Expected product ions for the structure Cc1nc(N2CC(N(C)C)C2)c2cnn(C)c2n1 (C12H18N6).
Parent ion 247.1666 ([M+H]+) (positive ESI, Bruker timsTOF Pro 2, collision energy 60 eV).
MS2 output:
MAJOR (> 30 %): m/z 147.067 [C7H7N4+]
MODERATE (5–30 %): m/z 79.030 80.038 93.046 94.041 106.041 107.049 108.056 118.041 [C6H4N3+] 119.036 120.057 132.044 [C6H4N4+] 176.095 [C8H10N5+] 188.093 [C9H10N5+]
MINOR (≤ 5 %): m/z 81.046 [C4H5N2+] 105.047 135.069 149.083 [C7H9N4+] 186.078 [C9H8N5+] 190.110 [C9H12N5+]
